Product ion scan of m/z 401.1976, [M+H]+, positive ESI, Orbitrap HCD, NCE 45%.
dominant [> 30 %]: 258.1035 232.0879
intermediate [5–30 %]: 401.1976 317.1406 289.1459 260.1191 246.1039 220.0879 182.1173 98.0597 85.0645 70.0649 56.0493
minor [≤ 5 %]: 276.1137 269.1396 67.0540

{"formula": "C21H25FN4O3", "smiles": "COc1ccc(-c2ncnc(N3CC(N(C)C(=O)C4CCCCO4)C3)c2F)cc1"}
